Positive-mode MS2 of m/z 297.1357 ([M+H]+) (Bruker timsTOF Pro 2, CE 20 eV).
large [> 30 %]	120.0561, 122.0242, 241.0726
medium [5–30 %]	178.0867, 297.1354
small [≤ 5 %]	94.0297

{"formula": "C16H16N4O2", "name": "2-(2-methylpropoxy)-3-[3-(pyridin-2-yl)-1,2,4-oxadiazol-5-yl]pyridine", "smiles": "c1ccc(-c2noc(-c3cccnc3OCC(C)C)n2)nc1"}
